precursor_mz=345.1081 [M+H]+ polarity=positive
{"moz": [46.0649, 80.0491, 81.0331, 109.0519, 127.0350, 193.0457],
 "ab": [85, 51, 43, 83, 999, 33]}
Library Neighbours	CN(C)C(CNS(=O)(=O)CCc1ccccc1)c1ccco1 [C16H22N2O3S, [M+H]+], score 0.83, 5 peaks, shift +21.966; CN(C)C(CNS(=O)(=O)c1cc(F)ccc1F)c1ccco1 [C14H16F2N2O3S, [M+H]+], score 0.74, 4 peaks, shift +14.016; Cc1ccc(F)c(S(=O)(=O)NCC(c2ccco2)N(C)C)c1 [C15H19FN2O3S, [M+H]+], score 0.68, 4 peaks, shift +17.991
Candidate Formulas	C15H18F2N2O3S (+0.6 ppm), C20H21ClOS (+1.9 ppm), C18H12N6O2 (-3.9 ppm), C13H23F2O4PS (-4.2 ppm); 46 CHNOPSFCl formulas within 5 ppm
Formula	C15H18F2N2O3S
Smiles	CN(C)C(CNS(=O)(=O)Cc1cc(F)ccc1F)c1ccco1
Instrument	Orbitrap ID-X
Collision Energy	NCE 60%
